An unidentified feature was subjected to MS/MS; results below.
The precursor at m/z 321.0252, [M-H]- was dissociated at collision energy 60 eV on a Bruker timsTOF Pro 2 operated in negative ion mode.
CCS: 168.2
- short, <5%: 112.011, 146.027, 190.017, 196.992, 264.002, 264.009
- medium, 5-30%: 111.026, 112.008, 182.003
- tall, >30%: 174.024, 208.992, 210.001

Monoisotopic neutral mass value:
322.0321
Q: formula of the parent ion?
C15H8ClF2N2O2-
Give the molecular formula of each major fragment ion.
264.009 C15H5ClN2O-; 208.992 C9H3ClFN2O-; 196.992 C8H3ClFN2O-
Write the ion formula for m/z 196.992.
C8H3ClFN2O-
Determine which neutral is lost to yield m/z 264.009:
F2H3O
Molecular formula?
C15H9ClF2N2O2
What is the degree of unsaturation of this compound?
11
What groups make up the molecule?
benzene ring; pyrimidine; aryl fluoride; aryl chloride
Molecular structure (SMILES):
O=c1[nH]c(COc2ccc(F)cc2)nc2cc(F)c(Cl)cc12
